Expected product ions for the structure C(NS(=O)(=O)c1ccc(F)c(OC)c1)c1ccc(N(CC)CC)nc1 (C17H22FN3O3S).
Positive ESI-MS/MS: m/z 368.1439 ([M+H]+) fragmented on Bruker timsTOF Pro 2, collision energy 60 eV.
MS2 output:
78.034 <8%> [C5H4N+]
95.061 <23%>
106.053 <15%> [C6H6N2+]
107.061 <32%> [C6H7N2+]
120.056 <10%>
121.064 <13%>
121.076 <16%> [C7H9N2+]
122.072 <54%>
122.084 <20%>
123.092 <15%> [C7H11N2+]
134.072 <30%>
135.092 <31%> [C8H11N2+]
148.090 <10%>
149.103 <11%>
150.103 <100%>
178.135 <29%>
CCS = 188.3
